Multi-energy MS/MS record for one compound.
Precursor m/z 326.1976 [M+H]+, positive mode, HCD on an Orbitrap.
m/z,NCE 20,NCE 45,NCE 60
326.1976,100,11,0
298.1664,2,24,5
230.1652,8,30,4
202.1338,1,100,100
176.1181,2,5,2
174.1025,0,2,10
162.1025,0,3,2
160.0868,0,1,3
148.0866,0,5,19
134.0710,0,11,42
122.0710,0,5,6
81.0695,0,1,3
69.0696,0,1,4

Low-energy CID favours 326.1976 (C18H24N5O+), whereas high-energy CID favours 202.1338 (C12H16N3+).
FRAGMENTS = 298.1664 C16H20N5O+; 230.1652 C14H20N3+; 202.1338 C12H16N3+; 148.0866 C8H10N3+; 134.0710 C7H8N3+
FORMULA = C18H23N5O
SMILES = c1cnc(OCC2CCN(c3cc(C4CCC4)ncn3)CC2)cn1
NAME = 4-cyclobutyl-6-{4-[(pyrazin-2-yloxy)methyl]piperidin-1-yl}pyrimidine
